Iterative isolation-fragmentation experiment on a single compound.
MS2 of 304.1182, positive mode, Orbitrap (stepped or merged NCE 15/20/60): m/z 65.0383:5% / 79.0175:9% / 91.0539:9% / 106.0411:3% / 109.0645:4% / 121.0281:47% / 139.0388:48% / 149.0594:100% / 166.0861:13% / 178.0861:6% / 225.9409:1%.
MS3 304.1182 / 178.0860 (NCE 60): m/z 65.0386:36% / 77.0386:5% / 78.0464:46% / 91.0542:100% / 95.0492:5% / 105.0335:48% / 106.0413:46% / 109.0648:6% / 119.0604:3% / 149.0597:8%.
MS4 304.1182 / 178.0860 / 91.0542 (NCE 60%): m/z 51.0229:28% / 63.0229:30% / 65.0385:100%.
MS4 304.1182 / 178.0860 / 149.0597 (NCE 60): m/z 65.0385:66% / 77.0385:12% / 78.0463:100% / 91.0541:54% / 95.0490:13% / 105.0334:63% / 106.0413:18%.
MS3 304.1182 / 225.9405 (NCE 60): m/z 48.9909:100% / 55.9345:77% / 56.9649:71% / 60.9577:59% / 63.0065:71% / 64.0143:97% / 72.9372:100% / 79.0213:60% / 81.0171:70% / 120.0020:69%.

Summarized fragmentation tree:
C16H18NO5+, minus C6H6O3 gives C10H12NO2+, minus C3H5NO2 gives C7H7+
C16H18NO5+, minus C6H6O3 gives C10H12NO2+, minus CH3N gives C9H9O2+
1. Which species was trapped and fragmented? [M+H]+
2. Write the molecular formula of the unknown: C16H17NO5
3. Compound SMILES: COc1ccc(C)cc1C(=O)NCc1cc(C(=O)O)c(C)o1
